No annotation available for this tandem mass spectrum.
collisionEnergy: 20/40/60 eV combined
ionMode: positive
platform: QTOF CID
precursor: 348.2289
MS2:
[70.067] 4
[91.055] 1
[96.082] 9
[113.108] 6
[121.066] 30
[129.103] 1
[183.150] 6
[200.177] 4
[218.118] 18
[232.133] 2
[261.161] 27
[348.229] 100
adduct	[M+H]+
neutral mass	347.2209
formula	C19H29N3O3
name	2-{4-[2-(4-methoxyphenyl)acetamido]piperidin-1-yl}-N-(propan-2-yl)acetamide
smiles	COc1ccc(CC(=O)NC2CCN(CC(=O)NC(C)C)CC2)cc1
